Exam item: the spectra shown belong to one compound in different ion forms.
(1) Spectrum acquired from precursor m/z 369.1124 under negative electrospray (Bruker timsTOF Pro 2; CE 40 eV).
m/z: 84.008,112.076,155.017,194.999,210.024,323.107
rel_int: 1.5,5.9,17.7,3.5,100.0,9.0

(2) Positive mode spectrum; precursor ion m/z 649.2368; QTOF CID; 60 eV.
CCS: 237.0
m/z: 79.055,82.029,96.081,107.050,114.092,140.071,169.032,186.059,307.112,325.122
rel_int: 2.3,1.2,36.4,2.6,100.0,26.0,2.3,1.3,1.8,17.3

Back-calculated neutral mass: 324.1142 from 369.1124 as [M+HCOO]-, 324.1148 from 649.2368 as [2M+H]+.
FORMULA: C15H20N2O4S
FRAGMENTS: from the [M+HCOO]- precursor, 323.107 C15H19N2O4S-, 210.024 C9H8NO3S-, 155.017 C7H7O2S-, 112.076 C6H10NO-
SMILES: CS(=O)(=O)c1ccc(CNC(=O)N2CC3CCC(C2)O3)cc1
